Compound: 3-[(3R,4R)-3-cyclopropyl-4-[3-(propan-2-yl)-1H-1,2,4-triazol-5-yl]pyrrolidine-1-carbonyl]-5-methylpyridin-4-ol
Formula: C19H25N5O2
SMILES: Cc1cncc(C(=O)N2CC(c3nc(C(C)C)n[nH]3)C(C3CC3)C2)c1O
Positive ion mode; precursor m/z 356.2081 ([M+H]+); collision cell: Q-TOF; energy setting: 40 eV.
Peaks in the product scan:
```
(221.1766 1.00) C12H21N4+
(192.1502 0.78) C11H18N3+
(136.0398 0.46) C7H6NO2+
(112.0877 0.12) C5H10N3+
(110.0970 0.07) C7H12N+
(150.1033 0.07) C8H12N3+
(178.1346 0.06) C10H16N3+
(204.1502 0.06) C12H18N3+
(138.1035 0.06) C7H12N3+
(190.1347 0.05) C11H16N3+
(108.0450 0.03) C6H6NO+
(126.1029 0.03) C6H12N3+
(92.0498 0.02) C6H6N+
```
CCS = 187.6
